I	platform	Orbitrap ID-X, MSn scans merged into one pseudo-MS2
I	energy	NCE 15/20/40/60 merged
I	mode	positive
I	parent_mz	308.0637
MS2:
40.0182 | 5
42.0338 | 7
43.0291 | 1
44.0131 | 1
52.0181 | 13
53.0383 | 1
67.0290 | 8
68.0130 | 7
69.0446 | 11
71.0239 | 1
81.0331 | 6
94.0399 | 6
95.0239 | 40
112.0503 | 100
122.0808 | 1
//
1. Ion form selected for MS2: [M+H]+
2. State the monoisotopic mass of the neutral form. 307.0569
3. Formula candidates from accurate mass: C9H14N3O7P (-1.7 ppm), C11H15ClFN3O2S (+2.2 ppm), C17H10FN3S (-5.0 ppm); 33 CHNOPSFCl formulas within 5 ppm
4. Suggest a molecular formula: C9H14N3O7P
5. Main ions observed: 112.0503 C4H6N3O+, 95.0239 C4H3N2O+, 81.0331 C5H5O+, 69.0446 C3H5N2+, 67.0290 C3H3N2+
6. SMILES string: Nc1ccn(C2CC(O)C(COP(=O)(O)O)O2)c(=O)n1
7. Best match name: [(2R,3S,5R)-3-hydroxy-5-(2-hydroxy-4-iminopyrimidin-1-yl)oxolan-2-yl]methyl dihydrogen phosphate
8. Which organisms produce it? Escherichia coli
